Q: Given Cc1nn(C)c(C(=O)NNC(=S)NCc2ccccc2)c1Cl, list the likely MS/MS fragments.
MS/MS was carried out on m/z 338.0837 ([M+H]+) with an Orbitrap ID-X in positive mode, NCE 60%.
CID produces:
54.0336,3
59.0237,5
90.0102,5
91.0539,72
131.0369,100
142.0166,2
144.0323,6
157.0163,9
172.0274,3
